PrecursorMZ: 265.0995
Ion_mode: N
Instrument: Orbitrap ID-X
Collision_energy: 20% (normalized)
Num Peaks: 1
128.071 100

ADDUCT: [M-H]-
NEUTRAL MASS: 266.1067
FORMULA: C13H15FN2O3
RDBE: 7
GROUPS: carboxylic acid; urea; benzene ring; piperidine; aryl fluoride
SMILES: O=C(O)C1CCCN(C(=O)Nc2ccccc2F)C1
